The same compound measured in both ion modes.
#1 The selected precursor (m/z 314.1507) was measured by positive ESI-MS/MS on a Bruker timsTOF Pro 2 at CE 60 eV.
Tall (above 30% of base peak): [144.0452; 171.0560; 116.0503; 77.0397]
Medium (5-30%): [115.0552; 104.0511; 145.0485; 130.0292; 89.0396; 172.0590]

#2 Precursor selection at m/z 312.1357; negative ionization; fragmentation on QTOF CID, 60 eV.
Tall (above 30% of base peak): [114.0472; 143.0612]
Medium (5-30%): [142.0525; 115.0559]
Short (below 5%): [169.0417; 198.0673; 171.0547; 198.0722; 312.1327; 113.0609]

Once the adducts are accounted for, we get 313.1434 from 314.1507 as [M+H]+; 313.1430 from 312.1357 as [M-H]-.
{"formula": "C17H19N3O3", "fragments": "from the [M-H]- precursor, 198.0673 C11H8N3O-, 169.0417 C10H5N2O-, 143.0612 C9H7N2-, 142.0525 C6H8NO3-", "name": "9-(3-phenyl-1H-pyrazole-4-carbonyl)-2,6-dioxa-9-azaspiro[4.5]decane", "smiles": "O=C(c1c[nH]nc1-c1ccccc1)N1CCOC2(CCOC2)C1"}
